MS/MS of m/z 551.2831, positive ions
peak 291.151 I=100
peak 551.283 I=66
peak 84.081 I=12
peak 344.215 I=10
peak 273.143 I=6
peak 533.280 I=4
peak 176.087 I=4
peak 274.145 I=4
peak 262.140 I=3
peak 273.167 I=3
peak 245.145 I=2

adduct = [2M+Na]+
formula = C14H20N2O3
smiles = C(C)(C)C1CN(C(=O)c2ncccc2O)CCCO1
name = 2-[2-(propan-2-yl)-1,4-oxazepane-4-carbonyl]pyridin-3-ol
instrument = Bruker timsTOF Pro 2
collision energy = 20 eV
ccs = 224.4
